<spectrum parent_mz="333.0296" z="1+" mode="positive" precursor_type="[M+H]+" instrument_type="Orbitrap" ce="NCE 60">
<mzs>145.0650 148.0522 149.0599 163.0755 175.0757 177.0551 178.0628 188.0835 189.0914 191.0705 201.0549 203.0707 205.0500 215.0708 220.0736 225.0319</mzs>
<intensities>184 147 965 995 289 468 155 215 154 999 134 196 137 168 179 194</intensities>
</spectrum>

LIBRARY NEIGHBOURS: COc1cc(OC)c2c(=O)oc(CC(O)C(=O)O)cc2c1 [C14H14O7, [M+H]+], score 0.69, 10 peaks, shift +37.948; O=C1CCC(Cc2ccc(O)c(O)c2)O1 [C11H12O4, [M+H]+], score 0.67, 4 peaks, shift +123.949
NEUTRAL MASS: 332.0218
CANDIDATE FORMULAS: C10H10Cl2F4N4 (+1.4 ppm), C14H14Cl2O5 (+1.5 ppm), C12H10ClFN2O6 (+3.6 ppm), C10H7ClF2N6O3 (-3.9 ppm); 60 CHNOPSFCl formulas within 5 ppm
FORMULA: C14H14Cl2O5
FRAGMENTS: 191.0705 C11H11O3+; 177.0551 C10H9O3+; 175.0757 C11H11O2+; 163.0755 C10H11O2+; 149.0599 C9H9O2+
RDBE: 7
NP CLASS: Shikimates and Phenylpropanoids > Coumarins > Isocoumarins
GROUPS: alcohol, methoxy, benzene ring
SMILES: COc1cc(OC)c2c(=O)oc(CC(O)C(Cl)Cl)cc2c1
NAME: 3-(3,3-dichloro-2-hydroxypropyl)-6,8-dimethoxyisochromen-1-one
REPORTED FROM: Hamigera fusca
